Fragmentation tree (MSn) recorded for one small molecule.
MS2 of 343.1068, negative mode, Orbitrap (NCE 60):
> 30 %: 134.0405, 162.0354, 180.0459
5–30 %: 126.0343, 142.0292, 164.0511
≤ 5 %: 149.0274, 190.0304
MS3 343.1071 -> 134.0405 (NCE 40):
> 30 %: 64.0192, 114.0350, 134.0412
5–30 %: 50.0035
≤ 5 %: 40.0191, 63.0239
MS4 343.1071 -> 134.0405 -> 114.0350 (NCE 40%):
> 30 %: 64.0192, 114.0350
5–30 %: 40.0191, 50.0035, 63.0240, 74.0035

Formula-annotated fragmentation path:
C16H15F4N2O2- -(C8H10F3NO2)-> C8H5FN- -(FH)-> C8H4N-
Adduct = [M-H]-
Formula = C16H16F4N2O2
Smiles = O=C1Nc2ccc(F)cc2C1CC(=O)N1CCCC(C(F)(F)F)C1
